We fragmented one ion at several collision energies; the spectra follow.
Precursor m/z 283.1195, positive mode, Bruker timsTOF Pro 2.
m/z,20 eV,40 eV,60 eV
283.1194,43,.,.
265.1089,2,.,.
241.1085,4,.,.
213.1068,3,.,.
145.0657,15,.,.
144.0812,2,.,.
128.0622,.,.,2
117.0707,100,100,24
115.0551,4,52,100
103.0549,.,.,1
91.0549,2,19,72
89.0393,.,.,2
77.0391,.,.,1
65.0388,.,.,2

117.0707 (C9H9+) rules the low-energy spectrum, and 115.0551 (C9H7+) rules the high-energy one.
What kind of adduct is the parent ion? [M+H]+. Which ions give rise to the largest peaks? 117.0707 C9H9+; 115.0551 C9H7+; 91.0549 C7H7+. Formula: C15H14N4O2. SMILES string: Cc1nc(Cc2noc(C3(c4ccccc4)CC3)n2)no1.
